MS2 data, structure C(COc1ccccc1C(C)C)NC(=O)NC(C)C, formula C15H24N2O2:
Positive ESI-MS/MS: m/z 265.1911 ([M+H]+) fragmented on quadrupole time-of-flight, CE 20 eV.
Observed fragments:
87.055 (74), 129.103 (342), 138.092 (42), 180.139 (999)
Collision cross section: 167.3
